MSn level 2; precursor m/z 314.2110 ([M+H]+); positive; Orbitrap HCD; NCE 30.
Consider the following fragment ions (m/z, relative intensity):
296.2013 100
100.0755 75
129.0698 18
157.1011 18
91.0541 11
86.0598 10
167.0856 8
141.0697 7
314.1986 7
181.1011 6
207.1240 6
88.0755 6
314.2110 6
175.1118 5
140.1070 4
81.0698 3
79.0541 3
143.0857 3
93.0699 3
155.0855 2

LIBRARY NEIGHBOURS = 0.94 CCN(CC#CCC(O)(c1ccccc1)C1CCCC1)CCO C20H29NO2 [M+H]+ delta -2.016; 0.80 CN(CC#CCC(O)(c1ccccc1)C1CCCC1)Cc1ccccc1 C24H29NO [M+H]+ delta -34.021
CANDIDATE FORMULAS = C15H28ClN5 (+1.3 ppm), C20H27NO2 (-1.5 ppm), C12H29ClFN5O (-2.4 ppm), C13H27N7S (-3.6 ppm); 9 CHNOPSFCl formulas within 5 ppm
FORMULA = C20H27NO2
PRECURSOR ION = C20H28NO2+
FRAGMENTS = 296.2013 C20H26NO+, 157.1011 C12H13+, 129.0698 C10H9+, 100.0755 C5H10NO+, 91.0541 C7H7+
DIAGNOSTIC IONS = 100.0755 = methylene-morpholinium
RDBE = 8
GROUPS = alcohol, tertiary amine, benzene ring, morpholine, alkyne
SMILES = OC(CC#CCN1CCOCC1)(c1ccccc1)C1CCCC1
